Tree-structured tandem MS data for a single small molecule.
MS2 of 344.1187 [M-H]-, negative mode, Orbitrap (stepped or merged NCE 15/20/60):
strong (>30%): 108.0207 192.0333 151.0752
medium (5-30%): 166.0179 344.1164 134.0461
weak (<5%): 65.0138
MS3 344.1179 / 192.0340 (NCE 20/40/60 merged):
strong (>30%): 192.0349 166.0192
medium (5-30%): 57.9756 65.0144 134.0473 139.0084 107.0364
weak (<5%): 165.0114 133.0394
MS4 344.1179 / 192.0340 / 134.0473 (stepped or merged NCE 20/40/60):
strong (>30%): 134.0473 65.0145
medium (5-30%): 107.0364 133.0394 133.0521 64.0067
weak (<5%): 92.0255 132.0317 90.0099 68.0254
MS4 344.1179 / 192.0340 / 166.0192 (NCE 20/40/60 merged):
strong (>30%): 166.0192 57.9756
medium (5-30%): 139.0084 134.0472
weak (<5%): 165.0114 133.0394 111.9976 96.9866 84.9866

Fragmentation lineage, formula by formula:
C16H18N5O2S-, minus C9H12O2 gives C7H6N5S-, minus C2H2S gives C5H4N5-
C16H18N5O2S-, minus C9H12O2 gives C7H6N5S-, minus C2H2 gives C5H4N5S-
Which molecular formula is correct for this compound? C16H19N5O2S. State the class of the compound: Purines and purine derivatives. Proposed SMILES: CCCOc1ccc(OCCSc2nc3ncnc(N)c3[nH]2)cc1.
